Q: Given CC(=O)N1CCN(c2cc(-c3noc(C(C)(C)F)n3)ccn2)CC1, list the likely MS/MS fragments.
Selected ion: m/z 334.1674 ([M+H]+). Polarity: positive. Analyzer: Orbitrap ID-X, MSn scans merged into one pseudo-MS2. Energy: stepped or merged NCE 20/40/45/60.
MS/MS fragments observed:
44.049 / 0.030 "C2H6N+"; 64.018 / 0.030 "C4H2N+"; 70.065 / 0.035 "C4H8N+"; 86.060 / 0.068 "C4H8NO+"; 103.029 / 0.040 "C6H3N2+"; 119.060 / 0.037 "C7H7N2+"; 121.040 / 0.053; 146.071 / 0.462 "C8H8N3+"; 161.082 / 0.090 "C8H9N4+"; 162.066 / 0.432; 175.087 / 0.040 "C10H11N2O+"; 223.099 / 0.028 "C10H12FN4O+"; 229.108 / 0.123 "C12H13N4O+"; 249.115 / 1.000 "C12H14FN4O+"; 292.157 / 0.175 "C14H19FN5O+"; 334.167 / 0.455 "C16H21FN5O2+"
